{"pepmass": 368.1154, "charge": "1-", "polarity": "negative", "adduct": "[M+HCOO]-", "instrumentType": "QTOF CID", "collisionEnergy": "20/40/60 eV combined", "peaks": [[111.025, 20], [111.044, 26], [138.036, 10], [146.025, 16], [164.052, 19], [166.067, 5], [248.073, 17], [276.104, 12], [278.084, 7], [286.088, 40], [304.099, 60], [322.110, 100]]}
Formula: C16H18FNO5
Groups: amide; alcohol; benzene ring; aryl fluoride
Smiles: c12ccc(F)cc1C(NC(=O)C1=CC(O)C(O)C(O)C1)CCO2
